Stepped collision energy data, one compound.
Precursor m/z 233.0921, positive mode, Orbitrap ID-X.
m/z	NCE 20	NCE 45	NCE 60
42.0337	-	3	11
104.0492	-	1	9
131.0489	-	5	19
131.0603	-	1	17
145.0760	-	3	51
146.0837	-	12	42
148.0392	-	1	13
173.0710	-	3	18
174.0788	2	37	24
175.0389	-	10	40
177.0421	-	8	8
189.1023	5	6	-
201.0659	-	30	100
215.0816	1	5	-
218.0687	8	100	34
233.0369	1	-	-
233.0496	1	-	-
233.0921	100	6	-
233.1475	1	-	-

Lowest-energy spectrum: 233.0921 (C12H13N2O3+) on top. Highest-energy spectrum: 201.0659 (C11H9N2O2+) on top.
ADDUCT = [M+H]+
FRAGMENTS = 218.0687 C11H10N2O3+, 201.0659 C11H9N2O2+, 174.0788 C10H10N2O+, 173.0710 C10H9N2O+, 146.0837 C9H10N2+, 145.0760 C9H9N2+
FORMULA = C12H12N2O3
SMILES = n1(C)ccc(-c2cc(C(=O)O)ccc2OC)n1
